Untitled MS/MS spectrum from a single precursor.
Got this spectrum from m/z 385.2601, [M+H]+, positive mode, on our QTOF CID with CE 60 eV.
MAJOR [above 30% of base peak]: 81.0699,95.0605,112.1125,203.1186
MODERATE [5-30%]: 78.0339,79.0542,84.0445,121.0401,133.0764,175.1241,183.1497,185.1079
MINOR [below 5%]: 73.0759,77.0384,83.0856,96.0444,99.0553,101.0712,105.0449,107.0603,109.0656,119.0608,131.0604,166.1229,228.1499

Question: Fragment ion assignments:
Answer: 203.1186 C12H15N2O+, 121.0401 C6H5N2O+, 112.1125 C7H14N+, 95.0605 C5H7N2+, 81.0699 C6H9+
Question: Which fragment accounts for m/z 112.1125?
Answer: C7H14N+
Question: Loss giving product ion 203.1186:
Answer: C10H18N2O
Question: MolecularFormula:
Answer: C22H32N4O2
Question: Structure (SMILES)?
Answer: O=C(NC1CCN(C2CCCCC2)C1=O)C1CCC(Nc2ccccn2)CC1
